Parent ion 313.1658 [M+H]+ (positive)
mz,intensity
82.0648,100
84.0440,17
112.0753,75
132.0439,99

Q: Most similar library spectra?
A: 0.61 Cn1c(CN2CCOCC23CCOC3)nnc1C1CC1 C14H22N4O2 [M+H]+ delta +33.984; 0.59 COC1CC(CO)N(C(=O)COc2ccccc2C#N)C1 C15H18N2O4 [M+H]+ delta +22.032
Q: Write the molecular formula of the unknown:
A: C17H20N4O2
Q: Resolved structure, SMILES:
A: c1(NC(=O)N2C3CCC2COC3)cccc(Cn2cccn2)c1
Q: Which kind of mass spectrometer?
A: Orbitrap ID-X
Q: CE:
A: NCE 60%
